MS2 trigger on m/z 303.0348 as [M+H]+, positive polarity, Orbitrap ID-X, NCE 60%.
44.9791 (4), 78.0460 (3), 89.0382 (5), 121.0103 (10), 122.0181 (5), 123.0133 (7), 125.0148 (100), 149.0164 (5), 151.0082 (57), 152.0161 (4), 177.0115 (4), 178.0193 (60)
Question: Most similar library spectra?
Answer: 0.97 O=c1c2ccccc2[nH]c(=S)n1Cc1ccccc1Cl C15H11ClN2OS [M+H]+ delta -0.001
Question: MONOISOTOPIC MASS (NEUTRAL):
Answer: 302.0281
Question: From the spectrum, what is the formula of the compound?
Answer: C15H11ClN2OS
Question: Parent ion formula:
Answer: C15H12ClN2OS+
Question: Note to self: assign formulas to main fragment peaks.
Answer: 178.0193 C8H6N2OS+, 177.0115 C8H5N2OS+, 149.0164 C7H5N2S+, 125.0148 C7H6Cl+, 122.0181 C7H6S+, 121.0103 C7H5S+, 89.0382 C7H5+, 44.9791 CHS+
Question: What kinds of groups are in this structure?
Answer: thioether, benzene ring, furan, aryl chloride
Question: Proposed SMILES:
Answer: Clc1cccc(CSc2ccc(-c3ccco3)nn2)c1
